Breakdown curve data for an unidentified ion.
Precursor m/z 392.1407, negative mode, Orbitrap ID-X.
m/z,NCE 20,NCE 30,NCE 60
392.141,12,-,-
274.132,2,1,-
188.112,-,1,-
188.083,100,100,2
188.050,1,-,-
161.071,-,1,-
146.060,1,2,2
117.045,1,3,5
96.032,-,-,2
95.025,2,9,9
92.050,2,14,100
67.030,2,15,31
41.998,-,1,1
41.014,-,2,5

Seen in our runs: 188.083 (C10H10N3O-) tops the low-energy scan, 92.050 (C6H6N-) tops the high-energy scan.
{"adduct": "[M-H]-", "formula": "C17H23N5O4S", "smiles": "CC1N=C(C(=O)NCCN2CCS(=O)(=O)CC2)NN(c2ccccc2)C1=O"}
